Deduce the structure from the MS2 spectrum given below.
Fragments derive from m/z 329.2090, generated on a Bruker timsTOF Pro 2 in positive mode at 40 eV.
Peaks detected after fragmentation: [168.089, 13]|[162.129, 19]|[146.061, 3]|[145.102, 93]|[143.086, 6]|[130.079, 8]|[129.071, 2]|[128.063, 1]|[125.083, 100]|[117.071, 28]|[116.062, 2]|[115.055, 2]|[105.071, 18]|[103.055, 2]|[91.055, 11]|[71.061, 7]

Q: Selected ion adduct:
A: [M+H]+
Q: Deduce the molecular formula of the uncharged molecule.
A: C17H24N6O
Q: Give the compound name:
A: N-{[5-(dimethylamino)-4H-1,2,4-triazol-3-yl]methyl}-3-ethyl-1,2,3,4-tetrahydroisoquinoline-2-carboxamide
Q: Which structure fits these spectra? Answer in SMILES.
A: CCC1Cc2ccccc2CN1C(=O)NCc1nnc(N(C)C)[nH]1
